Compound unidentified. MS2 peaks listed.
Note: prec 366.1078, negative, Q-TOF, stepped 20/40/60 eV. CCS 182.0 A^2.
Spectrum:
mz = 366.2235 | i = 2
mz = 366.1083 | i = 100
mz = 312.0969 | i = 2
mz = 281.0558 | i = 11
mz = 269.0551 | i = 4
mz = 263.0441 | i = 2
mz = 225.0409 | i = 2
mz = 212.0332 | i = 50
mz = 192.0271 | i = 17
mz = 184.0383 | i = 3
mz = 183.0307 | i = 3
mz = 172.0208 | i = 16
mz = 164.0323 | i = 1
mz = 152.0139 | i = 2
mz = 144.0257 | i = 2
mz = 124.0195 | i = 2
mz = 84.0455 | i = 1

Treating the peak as [M-H]- leaves a neutral of 366.1078 + 1.0073 = 367.1151 Da.
Of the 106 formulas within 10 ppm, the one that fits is C17H16F3N3O3 (+1.9 ppm, RDBE 10).
Can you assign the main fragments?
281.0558 C13H8F3N2O2-, loss of C4H7NO
269.0551 C12H8F3N2O2-, loss of C5H7NO
212.0332 C10H5F3NO-, loss of C7H10N2O2
192.0271 C10H4F2NO-, loss of C7H11FN2O2
184.0383 C9H5F3N-, loss of C8H10N2O3
183.0307 C9H4F3N-, loss of C8H11N2O3
172.0208 C10H3FNO-, loss of C7H12F2N2O2
It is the C17H16F3N3O3 compound drawn as CN1CCN(C(=O)c2cc3cccc(C(F)(F)F)c3[nH]c2=O)CCC1=O.
